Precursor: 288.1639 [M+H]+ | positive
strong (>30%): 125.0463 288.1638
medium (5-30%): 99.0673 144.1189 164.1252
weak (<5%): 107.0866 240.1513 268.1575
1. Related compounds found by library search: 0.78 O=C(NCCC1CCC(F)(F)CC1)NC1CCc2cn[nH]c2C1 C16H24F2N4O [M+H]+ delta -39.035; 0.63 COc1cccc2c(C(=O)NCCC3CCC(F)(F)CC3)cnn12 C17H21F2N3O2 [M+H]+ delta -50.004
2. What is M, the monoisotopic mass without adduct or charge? 287.1558
3. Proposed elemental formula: C12H19F2N5O
4. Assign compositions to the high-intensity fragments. 164.1252 C8H16F2N+, 125.0463 C4H5N4O+, 99.0673 C3H7N4+
5. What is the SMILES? C(CC1CCC(F)(F)CC1)NC(=O)Nc1cnnn1C
6. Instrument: Bruker timsTOF Pro 2
7. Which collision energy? 20 eV
8. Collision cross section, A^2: 173.7
